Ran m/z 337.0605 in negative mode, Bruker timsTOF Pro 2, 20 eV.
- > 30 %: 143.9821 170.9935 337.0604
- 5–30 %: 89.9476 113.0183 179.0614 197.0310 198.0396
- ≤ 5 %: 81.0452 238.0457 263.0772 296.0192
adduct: [M-H]-
formula: C14H15FN4OS2
smiles: O=C(CSc1nnc(NC2CC2)s1)NCc1ccc(F)cc1
name: 2-{[5-(cyclopropylamino)-1,3,4-thiadiazol-2-yl]sulfanyl}-N-[(4-fluorophenyl)methyl]acetamide
